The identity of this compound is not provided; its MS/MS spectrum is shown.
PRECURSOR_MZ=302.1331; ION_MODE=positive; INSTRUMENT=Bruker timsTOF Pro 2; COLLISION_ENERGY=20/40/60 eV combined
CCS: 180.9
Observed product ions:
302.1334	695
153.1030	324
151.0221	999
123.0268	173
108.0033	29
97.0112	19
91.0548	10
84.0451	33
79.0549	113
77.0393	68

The [M+H]+ assignment implies a neutral mass of 302.1331 - 1.0073 = 301.1258 Da.
Accurate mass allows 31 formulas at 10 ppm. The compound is C16H19N3OS (+3.1 ppm, 9 rings plus double bonds).
Fragment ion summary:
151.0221 C8H7OS+, loss of C8H13N3
123.0268 C7H7S+, loss of C9H13N3O
79.0549 C6H7+, loss of C10H13N3OS
77.0393 C6H5+, loss of C10H15N3OS; phenyl
Which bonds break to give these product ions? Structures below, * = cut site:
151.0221 *C(=O)c1ccc(SC)cc1
123.0268 *c1ccc(SC)cc1
79.0549 *c1ccc(*)cc1
77.0393 *c1ccc(*)cc1
Hit: N-[6-methyl-2-(propan-2-yl)pyrimidin-4-yl]-4-(methylsulfanyl)benzamide, C16H19N3OS, CSc1ccc(C(=O)Nc2cc(C)nc(C(C)C)n2)cc1
